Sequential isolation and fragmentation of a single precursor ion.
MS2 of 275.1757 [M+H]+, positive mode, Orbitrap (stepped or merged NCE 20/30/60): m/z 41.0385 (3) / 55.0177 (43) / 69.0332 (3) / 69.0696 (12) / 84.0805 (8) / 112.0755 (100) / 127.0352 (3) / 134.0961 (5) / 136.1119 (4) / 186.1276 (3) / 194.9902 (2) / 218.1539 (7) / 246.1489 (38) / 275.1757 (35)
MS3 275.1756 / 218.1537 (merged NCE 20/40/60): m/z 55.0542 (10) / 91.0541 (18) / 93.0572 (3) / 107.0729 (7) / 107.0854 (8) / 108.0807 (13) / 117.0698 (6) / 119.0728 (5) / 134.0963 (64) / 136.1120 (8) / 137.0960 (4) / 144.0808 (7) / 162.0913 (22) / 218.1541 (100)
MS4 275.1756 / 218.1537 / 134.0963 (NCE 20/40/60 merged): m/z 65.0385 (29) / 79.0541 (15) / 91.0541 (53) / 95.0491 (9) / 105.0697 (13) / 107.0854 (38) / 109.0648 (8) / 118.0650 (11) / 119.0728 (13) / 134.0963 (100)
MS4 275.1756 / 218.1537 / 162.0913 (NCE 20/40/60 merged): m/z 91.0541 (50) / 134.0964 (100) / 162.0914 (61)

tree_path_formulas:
C16H23N2O2+, minus C2H3NO gives C14H20NO+, minus C5H8O gives C9H12N+
C16H23N2O2+, minus C2H3NO gives C14H20NO+, minus C4H8 gives C10H12NO+
Formula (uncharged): C16H22N2O2. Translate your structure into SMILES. CCc1cc(NC(=O)C2(C)CCC(=O)NC2)ccc1C.
